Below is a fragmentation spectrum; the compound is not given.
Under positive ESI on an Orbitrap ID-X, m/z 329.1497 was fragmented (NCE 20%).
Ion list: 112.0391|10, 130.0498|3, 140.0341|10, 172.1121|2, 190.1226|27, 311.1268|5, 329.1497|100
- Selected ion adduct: [M+H]+
- Exact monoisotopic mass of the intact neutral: 328.1423
- Deduce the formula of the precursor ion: C18H21N2O4+
- Main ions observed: 190.1226 C12H16NO+; 140.0341 C6H6NO3+; 130.0498 C5H8NO3+; 112.0391 C5H6NO2+
- Product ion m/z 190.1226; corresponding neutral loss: C6H5NO3
- MolecularFormula: C18H20N2O4
- What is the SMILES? CC1=CC(C)(C)Nc2ccc(OC(=O)CN3C(=O)CCC3=O)cc21
- What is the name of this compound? (2,2,4-trimethyl-1H-quinolin-6-yl) 2-(2,5-dioxopyrrolidin-1-yl)acetate
